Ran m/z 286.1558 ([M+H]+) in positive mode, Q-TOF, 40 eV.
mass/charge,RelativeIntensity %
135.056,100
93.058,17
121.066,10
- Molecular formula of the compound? C16H19N3O2
- What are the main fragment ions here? 135.056 C7H7N2O+, 121.066 C8H9O+, 93.058 C6H7N+
- Degrees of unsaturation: 9
- Deduced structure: CC(c1cccc(O)c1)N(C)C(=O)NCc1cccnc1
